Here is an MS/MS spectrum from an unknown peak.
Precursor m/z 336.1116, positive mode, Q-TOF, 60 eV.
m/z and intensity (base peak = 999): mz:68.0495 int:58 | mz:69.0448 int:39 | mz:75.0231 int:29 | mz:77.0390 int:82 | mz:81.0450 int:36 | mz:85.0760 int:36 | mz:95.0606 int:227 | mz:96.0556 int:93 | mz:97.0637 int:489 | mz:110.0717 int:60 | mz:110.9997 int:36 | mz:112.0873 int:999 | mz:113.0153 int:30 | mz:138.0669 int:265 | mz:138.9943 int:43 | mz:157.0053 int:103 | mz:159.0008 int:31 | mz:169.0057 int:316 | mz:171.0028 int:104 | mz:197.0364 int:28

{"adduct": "[M+H]+", "formula": "C16H18ClN3O3", "smiles": "Cc1cc(NC(=O)Cc2cc(Cl)c3c(c2)OCCCO3)n(C)n1"}
